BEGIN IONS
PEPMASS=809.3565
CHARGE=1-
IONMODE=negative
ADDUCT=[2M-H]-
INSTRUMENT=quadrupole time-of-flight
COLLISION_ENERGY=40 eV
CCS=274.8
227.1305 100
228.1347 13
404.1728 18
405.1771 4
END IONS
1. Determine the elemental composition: C22H23N5O3
2. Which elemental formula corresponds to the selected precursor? C44H45N10O6-
3. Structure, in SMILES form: O=C(NCc1ccc2c(c1)OCO2)N1CCCC(c2n[nH]c(-c3ccccc3)n2)C1
